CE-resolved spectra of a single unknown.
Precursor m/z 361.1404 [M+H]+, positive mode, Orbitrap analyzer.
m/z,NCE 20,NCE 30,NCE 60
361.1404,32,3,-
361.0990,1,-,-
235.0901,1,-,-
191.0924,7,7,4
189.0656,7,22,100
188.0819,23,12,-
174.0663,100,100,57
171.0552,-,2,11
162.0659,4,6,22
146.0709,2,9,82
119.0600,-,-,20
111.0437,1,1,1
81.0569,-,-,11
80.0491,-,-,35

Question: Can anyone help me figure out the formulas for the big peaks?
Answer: 188.0819 C10H10N3O+, 174.0663 C9H8N3O+, 171.0552 C10H7N2O+, 162.0659 C8H8N3O+, 146.0709 C8H8N3+
Question: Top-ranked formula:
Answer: C19H16N6O2
Question: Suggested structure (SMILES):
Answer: O=C(c1cc(-c2ccccc2)n[nH]1)N1CCc2nc3cc[nH]n3c(=O)c2C1
